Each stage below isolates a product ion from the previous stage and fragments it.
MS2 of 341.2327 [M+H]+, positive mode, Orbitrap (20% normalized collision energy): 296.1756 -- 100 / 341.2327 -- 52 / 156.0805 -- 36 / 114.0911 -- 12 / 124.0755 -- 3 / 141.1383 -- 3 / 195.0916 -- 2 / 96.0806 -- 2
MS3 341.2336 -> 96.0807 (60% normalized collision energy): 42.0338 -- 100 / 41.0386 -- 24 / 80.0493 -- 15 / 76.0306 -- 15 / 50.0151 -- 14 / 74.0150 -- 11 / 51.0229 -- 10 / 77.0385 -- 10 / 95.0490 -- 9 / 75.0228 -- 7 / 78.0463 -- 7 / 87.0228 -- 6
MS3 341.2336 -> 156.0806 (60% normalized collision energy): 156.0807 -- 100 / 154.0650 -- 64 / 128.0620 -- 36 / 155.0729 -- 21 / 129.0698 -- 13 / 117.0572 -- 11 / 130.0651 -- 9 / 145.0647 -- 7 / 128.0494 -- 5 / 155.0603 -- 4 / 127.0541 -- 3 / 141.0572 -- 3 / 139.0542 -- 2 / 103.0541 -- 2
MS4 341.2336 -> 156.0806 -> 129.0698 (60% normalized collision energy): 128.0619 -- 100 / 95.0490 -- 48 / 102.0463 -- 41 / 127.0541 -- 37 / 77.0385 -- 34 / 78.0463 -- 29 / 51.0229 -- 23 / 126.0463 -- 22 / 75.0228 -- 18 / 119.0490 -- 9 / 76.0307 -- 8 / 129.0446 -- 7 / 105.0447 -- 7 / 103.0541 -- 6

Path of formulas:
C20H29N4O+ -(C14H19N3O)-> C6H10N+
C20H29N4O+ -(C9H19N3O)-> C11H10N+ -(CHN)-> C10H9+
Determine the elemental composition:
C20H28N4O
Enter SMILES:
CN(C)C1CCCN(CC(=O)NCCc2cccc3cccnc23)C1
